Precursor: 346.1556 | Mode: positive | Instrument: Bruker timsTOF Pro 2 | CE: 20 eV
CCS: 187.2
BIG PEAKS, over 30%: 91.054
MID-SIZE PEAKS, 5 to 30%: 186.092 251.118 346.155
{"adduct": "[M+H]+", "formula": "C21H19N3O2", "smiles": "CNC(=O)c1cccc(C(=O)N(Cc2ccccc2)c2ccncc2)c1"}
